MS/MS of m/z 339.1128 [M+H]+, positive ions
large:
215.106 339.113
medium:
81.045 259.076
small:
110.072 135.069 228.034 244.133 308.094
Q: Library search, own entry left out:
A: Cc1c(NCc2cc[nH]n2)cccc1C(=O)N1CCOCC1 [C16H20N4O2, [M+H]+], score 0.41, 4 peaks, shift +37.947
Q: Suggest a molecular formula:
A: C14H18N4O4S
Q: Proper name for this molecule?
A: N-[(1H-imidazol-2-yl)methyl]-4-[methoxy(methyl)sulfamoyl]-N-methylbenzamide
Q: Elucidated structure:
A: CON(C)S(=O)(=O)c1ccc(C(=O)N(C)Cc2ncc[nH]2)cc1
Q: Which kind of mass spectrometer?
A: Bruker timsTOF Pro 2
Q: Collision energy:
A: 20 eV
Q: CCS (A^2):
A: 187.3
